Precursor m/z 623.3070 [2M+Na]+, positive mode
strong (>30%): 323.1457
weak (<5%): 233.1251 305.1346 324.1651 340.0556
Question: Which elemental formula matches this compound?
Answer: C16H20N4O2
Question: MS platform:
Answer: Bruker timsTOF Pro 2
Question: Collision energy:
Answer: 20/40/60 eV combined
